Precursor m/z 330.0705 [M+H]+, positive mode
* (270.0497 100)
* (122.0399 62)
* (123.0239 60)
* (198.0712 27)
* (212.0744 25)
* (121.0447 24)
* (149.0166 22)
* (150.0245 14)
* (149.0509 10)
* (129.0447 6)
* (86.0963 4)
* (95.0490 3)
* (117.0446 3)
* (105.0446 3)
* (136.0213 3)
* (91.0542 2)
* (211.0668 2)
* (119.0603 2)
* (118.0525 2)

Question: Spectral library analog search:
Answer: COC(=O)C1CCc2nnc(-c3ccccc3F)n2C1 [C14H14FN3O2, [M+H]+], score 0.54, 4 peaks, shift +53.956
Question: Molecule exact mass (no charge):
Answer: 329.0634
Question: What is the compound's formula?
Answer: C16H12FN3O2S
Question: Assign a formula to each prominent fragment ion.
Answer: 270.0497 C14H9FN3S+, 129.0447 C8H5N2+
Question: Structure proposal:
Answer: O=C(O)CSc1nnc(-c2ccc(F)cc2)n1-c1ccccc1
Question: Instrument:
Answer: Orbitrap ID-X
Question: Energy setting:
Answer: 60% (normalized)
